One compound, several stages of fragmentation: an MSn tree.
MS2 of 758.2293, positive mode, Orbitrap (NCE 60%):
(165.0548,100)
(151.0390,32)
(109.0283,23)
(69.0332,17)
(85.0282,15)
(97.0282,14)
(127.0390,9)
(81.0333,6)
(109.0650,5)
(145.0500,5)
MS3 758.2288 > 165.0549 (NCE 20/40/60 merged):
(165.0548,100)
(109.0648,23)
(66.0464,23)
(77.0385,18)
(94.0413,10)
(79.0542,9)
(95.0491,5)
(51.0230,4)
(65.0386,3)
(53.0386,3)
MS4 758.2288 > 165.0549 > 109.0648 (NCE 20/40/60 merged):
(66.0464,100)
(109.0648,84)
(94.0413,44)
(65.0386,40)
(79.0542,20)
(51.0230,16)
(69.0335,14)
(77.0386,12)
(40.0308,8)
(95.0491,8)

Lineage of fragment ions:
C36H40NO17+ -(C27H31NO14)-> C9H9O3+ -(C2O2)-> C7H9O+
The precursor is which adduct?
[M+H]+
Empirical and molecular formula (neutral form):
C36H39NO17
What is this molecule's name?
Amidepsine I
Canonical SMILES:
COc1cc(C)c(C(=O)Oc2cc(C)c(C(=O)Oc3cc(C)c(C(=O)NC(C)C(=O)O)c(O)c3)c(OC3OC(CO)C(O)C(O)C3OC(C)=O)c2)c(O)c1
